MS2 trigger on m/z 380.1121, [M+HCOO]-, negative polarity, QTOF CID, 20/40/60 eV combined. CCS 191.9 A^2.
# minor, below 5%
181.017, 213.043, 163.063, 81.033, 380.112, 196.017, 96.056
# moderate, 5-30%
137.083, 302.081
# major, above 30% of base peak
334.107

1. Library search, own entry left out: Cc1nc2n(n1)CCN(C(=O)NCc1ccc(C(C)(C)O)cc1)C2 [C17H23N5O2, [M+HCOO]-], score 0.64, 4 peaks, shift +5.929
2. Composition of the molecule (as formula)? C15H18ClN5O2
3. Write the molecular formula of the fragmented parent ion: C16H19ClN5O4-
4. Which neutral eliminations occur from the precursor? CH2O2 (formic acid from the adduct) to 334.107
5. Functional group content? methoxy, urea, benzene ring, aryl chloride
6. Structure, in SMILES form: COc1cc(Cl)ccc1CNC(=O)NC1CCc2ncnn2C1
